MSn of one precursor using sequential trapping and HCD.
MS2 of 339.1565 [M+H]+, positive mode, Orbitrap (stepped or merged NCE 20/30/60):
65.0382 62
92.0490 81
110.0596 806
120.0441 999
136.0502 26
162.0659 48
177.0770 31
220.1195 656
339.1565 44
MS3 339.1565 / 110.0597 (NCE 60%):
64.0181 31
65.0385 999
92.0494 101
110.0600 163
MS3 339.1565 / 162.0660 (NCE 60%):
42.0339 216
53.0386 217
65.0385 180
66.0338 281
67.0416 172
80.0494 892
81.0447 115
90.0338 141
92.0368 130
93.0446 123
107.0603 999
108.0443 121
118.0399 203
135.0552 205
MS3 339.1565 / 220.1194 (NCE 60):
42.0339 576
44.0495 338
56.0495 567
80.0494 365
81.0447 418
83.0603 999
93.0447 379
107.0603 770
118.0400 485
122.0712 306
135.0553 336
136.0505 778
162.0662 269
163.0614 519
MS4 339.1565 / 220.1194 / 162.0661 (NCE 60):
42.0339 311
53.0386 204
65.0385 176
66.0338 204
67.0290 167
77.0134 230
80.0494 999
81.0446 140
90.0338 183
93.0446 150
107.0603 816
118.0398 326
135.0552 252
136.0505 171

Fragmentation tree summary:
C17H19N6O2+, minus C11H11N5O gives C6H8NO+
C17H19N6O2+, minus C9H11N3O gives C8H8N3O+
C17H19N6O2+, minus C7H5NO gives C10H14N5O+, minus C2H6N2 gives C8H8N3O+
{"formula": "C17H18N6O2", "smiles": "Cc1noc2ncnc(N3CCN(C(=O)Cc4ccccn4)CC3)c12"}
